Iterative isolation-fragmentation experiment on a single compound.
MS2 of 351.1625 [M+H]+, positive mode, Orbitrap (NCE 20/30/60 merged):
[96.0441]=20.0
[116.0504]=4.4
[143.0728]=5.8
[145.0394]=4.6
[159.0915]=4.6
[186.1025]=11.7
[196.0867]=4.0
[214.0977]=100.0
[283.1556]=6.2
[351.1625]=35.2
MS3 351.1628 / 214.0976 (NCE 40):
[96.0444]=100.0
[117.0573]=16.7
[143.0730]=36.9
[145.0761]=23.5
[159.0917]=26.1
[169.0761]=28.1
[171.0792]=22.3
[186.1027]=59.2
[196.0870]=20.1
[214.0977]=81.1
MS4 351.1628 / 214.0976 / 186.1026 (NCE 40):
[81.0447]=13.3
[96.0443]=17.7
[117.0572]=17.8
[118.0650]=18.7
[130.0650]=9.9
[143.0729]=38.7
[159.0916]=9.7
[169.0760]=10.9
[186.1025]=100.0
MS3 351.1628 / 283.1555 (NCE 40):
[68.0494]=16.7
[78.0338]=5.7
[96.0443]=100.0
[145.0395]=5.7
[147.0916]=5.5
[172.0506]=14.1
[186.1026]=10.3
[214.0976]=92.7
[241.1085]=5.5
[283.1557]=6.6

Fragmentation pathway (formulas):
C17H21F2N4O2+, minus C5H9F2NO gives C12H12N3O+, minus CO gives C11H12N3+
C17H21F2N4O2+, minus CH2F2O gives C16H19N4O+
Best-fit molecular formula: C17H20F2N4O2. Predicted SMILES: c1ccc(-n2ncc(C(=O)N3CCC(OC(F)F)C3)c2C(C)C)nc1.
